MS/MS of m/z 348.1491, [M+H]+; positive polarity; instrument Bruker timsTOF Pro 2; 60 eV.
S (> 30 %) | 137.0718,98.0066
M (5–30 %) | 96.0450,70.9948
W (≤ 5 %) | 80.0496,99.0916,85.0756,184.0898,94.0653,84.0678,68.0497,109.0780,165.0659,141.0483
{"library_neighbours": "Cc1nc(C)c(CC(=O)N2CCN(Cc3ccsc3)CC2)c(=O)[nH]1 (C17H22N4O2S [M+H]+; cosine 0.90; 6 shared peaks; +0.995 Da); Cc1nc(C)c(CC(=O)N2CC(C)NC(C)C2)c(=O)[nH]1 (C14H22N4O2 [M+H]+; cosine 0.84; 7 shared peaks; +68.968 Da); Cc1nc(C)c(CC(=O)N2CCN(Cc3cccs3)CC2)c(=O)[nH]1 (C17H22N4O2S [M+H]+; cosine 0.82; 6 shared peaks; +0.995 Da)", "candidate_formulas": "C16H21N5O2S (+0.7 ppm), C24H17N3 (-1.2 ppm), C13H25ClF3N3S (+2.4 ppm), C13H19F6N3O (-4.1 ppm); 62 CHNOPSFCl formulas within 10 ppm", "formula": "C16H21N5O2S", "fragments": "184.0898 C8H14N3S+; 137.0718 C7H9N2O+; 99.0916 C5H11N2+; 98.0066 C4H4NS+; 96.0450 C5H6NO+; 85.0756 C4H9N2+; 80.0496 C5H6N+", "smiles": "Cc1nc(C)c(CC(=O)N2CCN(Cc3cscn3)CC2)c(=O)[nH]1"}
